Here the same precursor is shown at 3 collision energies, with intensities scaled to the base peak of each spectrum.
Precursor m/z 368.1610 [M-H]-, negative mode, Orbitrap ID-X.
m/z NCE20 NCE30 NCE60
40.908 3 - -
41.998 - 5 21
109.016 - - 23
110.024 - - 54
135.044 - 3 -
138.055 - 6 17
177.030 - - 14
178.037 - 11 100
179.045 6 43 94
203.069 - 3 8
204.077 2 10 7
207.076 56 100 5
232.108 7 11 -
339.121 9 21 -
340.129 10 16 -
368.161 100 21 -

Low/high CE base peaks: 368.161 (C20H22N3O4-) / 178.037 (C8H6N2O3-).
Question: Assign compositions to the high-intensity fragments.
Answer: 340.129 C18H18N3O4-; 339.121 C18H17N3O4-; 232.108 C12H14N3O2-; 207.076 C10H11N2O3-; 179.045 C8H7N2O3-; 178.037 C8H6N2O3-; 177.030 C8H5N2O3-; 138.055 C7H8NO2-
Question: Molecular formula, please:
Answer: C20H23N3O4
Question: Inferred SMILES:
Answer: CCOc1cn2c(cc1=O)C(=O)N(CCNC(=O)c1ccccc1C)CC2
